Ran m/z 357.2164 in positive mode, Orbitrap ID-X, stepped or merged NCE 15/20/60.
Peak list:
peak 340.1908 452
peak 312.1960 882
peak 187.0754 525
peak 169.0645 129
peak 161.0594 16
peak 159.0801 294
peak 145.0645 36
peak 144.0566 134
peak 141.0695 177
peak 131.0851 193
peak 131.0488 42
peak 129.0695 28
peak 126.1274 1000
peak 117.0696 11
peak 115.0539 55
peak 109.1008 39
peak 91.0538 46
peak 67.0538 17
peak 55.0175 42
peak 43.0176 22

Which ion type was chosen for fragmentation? [M+H]+. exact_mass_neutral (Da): 356.2100. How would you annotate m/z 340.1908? C21H26NO3+. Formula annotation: C21H28N2O3. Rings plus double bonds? 9. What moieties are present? amide, benzene ring. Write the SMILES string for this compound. CC1(C)CCC(NC(=O)C2CC23CCOc2ccccc23)(C(N)=O)CC1.
